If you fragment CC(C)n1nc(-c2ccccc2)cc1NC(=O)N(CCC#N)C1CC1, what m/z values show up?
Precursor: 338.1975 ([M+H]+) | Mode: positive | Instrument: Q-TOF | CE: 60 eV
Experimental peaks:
186.067 (100), 168.056 (15), 158.070 (9), 145.040 (20), 144.045 (5), 143.061 (29), 141.046 (9), 132.045 (5), 131.061 (9), 118.066 (32), 117.057 (13), 116.050 (25), 104.050 (8), 103.055 (13), 91.055 (19), 77.039 (31), 70.066 (9), 69.008 (14)
CCS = 186.1
